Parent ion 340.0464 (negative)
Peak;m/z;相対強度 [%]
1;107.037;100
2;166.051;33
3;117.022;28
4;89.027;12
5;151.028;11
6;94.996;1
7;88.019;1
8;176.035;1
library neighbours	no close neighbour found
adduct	[M-H]-
formula	C15H13F2NO4S
fragments	166.051 C8H8NO3-; 117.022 C7H3NO-
smiles	C(C(=O)Nc1ccc(C(=O)OC)cc1OC(F)F)c1ccsc1
instrument	Bruker timsTOF Pro 2
collision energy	60 eV
ccs	176.2
